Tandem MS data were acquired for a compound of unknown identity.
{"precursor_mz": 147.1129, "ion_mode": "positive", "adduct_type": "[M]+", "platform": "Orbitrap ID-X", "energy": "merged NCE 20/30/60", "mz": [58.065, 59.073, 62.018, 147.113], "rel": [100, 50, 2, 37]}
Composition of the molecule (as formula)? C6H15N2O2+. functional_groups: carboxylic acid. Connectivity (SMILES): C[N+](C)(C)NCCC(=O)O. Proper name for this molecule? Mildronate.
